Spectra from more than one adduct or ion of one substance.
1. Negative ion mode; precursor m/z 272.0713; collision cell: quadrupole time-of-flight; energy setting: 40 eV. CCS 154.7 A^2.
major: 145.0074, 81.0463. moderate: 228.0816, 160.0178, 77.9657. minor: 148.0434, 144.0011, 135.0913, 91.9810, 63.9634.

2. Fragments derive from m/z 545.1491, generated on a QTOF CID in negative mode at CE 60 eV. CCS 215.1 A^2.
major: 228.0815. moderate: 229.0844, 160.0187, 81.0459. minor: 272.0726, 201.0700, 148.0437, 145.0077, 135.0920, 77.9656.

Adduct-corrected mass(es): 273.0786 from 272.0713 as [M-H]-; 273.0782 from 545.1491 as [2M-H]-.
formula	C10H15N3O4S
fragments	from the [2M-H]- precursor, 228.0815 C9H14N3O2S-, 160.0187 C4H6N3O2S-, 81.0459 C4H5N2-
smiles	Cn1cc(S(=O)(=O)N2CCCC(C(=O)O)C2)cn1
